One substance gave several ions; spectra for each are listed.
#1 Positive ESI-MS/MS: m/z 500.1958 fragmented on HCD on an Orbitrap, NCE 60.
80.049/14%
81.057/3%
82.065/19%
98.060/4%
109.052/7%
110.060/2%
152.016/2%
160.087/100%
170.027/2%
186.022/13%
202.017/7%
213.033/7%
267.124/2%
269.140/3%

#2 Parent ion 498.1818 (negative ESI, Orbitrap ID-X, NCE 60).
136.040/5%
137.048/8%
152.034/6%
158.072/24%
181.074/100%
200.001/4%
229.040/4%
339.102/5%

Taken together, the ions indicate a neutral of 499.1885 from 500.1958 as [M+H]+; 499.1891 from 498.1818 as [M-H]-.
FORMULA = C24H29N5O5S
FRAGMENTS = from the [M-H]- precursor, 339.102 C15H19N2O5S-
SMILES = CCOC(=O)c1c(C)[nH]c(C)c1S(=O)(=O)N1CCC(C(=O)N2CCn3c2nc2ccccc23)CC1
